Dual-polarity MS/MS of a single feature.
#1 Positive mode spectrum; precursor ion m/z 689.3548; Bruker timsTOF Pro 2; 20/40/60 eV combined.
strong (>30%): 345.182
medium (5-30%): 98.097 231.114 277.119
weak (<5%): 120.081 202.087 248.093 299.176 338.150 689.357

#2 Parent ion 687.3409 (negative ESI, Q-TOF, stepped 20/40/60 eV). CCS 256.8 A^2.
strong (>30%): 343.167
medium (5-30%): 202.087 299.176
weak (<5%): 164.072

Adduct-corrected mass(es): 344.1738 from 689.3548 as [2M+H]+; 344.1741 from 687.3409 as [2M-H]-.
formula	C19H24N2O4
fragments	from the [2M-H]- precursor, 343.167 C19H23N2O4-; 299.176 C18H23N2O2-; 202.087 C12H12NO2-; 164.072 C9H10NO2-
smiles	O=C(NC(Cc1ccccc1)C(=O)O)C1CC(=O)N(C2CCCC2)C1
